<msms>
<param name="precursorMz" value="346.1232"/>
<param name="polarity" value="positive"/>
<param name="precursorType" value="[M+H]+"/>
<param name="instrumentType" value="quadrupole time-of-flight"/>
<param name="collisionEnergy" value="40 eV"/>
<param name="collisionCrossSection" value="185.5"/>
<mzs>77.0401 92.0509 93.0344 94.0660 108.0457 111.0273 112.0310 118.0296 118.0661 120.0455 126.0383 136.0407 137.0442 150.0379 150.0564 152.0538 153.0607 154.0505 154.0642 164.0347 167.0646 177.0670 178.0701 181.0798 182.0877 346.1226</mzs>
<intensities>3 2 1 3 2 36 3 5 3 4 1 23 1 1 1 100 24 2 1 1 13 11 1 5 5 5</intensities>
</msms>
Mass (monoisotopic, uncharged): 345.1147. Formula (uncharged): C17H19N3O3S. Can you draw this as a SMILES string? C(=O)(O)c1ccc(C(=O)N(C)C2CCCc3nc(C)sc32)nc1C. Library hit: 2-methyl-6-[methyl(2-methyl-4,5,6,7-tetrahydro-1,3-benzothiazol-7-yl)carbamoyl]pyridine-3-carboxylic acid.
